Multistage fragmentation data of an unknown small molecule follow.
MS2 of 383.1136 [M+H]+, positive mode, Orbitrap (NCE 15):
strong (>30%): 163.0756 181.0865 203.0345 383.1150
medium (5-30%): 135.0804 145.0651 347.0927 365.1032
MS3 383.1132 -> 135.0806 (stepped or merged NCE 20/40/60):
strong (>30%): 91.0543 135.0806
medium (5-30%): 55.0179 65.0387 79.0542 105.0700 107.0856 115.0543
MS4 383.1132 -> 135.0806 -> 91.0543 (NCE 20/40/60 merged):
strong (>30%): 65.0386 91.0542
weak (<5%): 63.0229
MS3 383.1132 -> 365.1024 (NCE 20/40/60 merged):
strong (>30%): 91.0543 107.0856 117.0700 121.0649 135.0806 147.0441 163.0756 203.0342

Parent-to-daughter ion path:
C21H19O7+ -(C12H8O6)-> C9H11O+ -(C2H4O)-> C7H7+
C21H19O7+ -(H2O)-> C21H17O6+
Chemical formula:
C21H18O7
Which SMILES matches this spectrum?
CC1=CC(CC2(C)OC2COc2c3occc3cc3ccc(=O)oc23)OC1=O
Can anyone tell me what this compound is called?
2',3'-Epoxyindicolactone
